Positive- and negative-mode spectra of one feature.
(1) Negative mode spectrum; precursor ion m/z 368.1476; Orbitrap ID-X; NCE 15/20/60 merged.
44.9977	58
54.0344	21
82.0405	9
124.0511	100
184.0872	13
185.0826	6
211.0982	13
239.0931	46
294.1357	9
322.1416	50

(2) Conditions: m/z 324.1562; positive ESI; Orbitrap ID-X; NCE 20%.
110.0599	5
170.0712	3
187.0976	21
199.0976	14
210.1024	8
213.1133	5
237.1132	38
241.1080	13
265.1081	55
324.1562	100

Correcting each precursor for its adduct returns 323.1494 from 368.1476 as [M+HCOO]-; 323.1489 from 324.1562 as [M+H]+.
Q: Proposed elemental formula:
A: C16H17N7O
Q: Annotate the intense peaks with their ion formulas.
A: from the [M+HCOO]- precursor, 322.1416 C16H16N7O-, 239.0931 C13H11N4O-, 211.0982 C12H11N4-, 124.0511 C5H6N3O-, 54.0344 C3H4N-
Q: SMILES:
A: Cc1cc(N2CC(O)(c3cnnn3C)C2)nc(-c2ccccn2)n1
